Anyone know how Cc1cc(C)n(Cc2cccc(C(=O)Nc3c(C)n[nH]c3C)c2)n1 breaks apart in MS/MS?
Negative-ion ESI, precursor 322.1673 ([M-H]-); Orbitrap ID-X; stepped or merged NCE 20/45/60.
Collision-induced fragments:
41.9981 / 0.030; 95.0610 / 0.674; 136.0511 / 0.290; 144.0449 / 0.036; 185.1078 / 0.047;
322.1674 / 1.000
